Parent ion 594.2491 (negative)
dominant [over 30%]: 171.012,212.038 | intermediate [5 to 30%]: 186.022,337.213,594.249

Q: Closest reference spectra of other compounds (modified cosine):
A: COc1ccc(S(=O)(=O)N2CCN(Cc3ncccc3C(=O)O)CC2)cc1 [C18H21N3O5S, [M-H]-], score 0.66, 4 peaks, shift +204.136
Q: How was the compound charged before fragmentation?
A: [M-H]-
Q: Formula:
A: C29H37N7O5S
Q: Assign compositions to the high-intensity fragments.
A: 212.038 C9H10NO3S-, 171.012 C7H7O3S-
Q: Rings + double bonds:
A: 15
Q: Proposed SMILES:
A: COc1ccc(S(=O)(=O)NC(CNc2nc(C)nc(N3CCC(c4ccc5c(n4)NCCC5)CC3)c2C)C(=O)O)cc1
Q: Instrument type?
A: Orbitrap ID-X
Q: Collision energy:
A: 30% (normalized)
